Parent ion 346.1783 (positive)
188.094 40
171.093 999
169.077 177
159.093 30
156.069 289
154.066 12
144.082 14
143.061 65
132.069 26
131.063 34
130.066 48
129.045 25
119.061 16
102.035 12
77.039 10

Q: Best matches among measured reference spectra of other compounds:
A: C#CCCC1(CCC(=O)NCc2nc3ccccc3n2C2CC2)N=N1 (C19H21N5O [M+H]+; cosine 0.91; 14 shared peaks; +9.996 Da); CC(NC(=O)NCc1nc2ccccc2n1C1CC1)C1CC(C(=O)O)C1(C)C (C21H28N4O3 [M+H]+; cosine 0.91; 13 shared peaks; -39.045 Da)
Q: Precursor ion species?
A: [M+H]+
Q: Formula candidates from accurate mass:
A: C19H19N7 (+2.4 ppm), C15H25ClFN5O (-6.2 ppm), C12H24N7O3P (+9.3 ppm); 46 CHNOPSFCl formulas within 10 ppm
Q: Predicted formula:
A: C19H19N7
Q: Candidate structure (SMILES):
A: c1ccc2c(c1)nc(CNc1ncnc3c1ncn3C1CC1)n2C1CC1
Q: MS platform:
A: Bruker timsTOF Pro 2
Q: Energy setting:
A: 40 eV
Q: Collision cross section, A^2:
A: 184.9
